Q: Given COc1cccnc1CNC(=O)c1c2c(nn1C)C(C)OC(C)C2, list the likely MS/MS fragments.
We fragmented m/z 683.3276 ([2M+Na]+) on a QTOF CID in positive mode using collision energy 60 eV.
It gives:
- > 30 %: 152.109; 193.097 [C10H13N2O2+]; 122.060 [C7H8NO+]; 353.158 [C17H22N4NaO3+]
- 5–30 %: 313.163 [C15H22N4NaO2+]; 165.067
